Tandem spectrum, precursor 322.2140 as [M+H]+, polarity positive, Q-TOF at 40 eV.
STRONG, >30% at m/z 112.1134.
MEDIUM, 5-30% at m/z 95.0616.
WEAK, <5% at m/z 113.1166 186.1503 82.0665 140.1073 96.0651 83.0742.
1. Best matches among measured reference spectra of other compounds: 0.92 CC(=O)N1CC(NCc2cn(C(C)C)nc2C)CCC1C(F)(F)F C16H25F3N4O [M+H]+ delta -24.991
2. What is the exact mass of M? 321.2052
3. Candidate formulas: C17H27F4N (-3.9 ppm), C17H27N3O3 (+4.6 ppm), C11H28N7O2P (+7.8 ppm), C22H27NO (-7.9 ppm); 15 CHNOPSFCl formulas within 10 ppm
4. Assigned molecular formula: C17H27N3O3
5. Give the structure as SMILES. CCOC(=O)C1(CCC)CCCN1C(=O)CCc1cnn(C)c1
